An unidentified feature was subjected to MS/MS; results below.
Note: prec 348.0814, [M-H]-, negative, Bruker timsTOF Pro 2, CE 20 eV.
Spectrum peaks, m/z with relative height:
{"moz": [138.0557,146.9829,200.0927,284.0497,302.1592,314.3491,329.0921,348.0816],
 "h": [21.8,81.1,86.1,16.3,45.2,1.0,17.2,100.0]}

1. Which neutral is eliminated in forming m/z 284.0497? C2H5FO
2. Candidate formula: C15H18ClF2NO4
3. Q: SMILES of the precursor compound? C(CO)OC1(CNC(=O)c2cc(F)c(Cl)cc2F)CCOCC1
